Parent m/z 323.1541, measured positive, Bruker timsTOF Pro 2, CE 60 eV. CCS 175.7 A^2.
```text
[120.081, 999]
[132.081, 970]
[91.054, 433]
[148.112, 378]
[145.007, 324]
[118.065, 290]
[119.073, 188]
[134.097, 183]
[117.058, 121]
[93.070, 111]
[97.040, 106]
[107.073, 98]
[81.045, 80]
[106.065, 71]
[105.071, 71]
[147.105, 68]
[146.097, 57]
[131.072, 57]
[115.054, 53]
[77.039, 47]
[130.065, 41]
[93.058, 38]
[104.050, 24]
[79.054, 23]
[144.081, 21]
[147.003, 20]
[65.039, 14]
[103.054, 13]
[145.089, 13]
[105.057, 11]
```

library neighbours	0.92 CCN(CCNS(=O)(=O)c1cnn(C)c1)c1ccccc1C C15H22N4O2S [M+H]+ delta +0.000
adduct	[M+H]+
neutral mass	322.1463
formula	C15H22N4O2S
precursor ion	C15H23N4O2S+
fragments	148.112 C10H14N+, 145.007 C4H5N2O2S+, 134.097 C9H12N+, 132.081 C9H10N+, 120.081 C8H10N+, 119.073 C8H9N+, 118.065 C8H8N+, 91.054 C7H7+
smiles	CCN(CCNS(=O)(=O)c1cnn(C)c1)c1cccc(C)c1
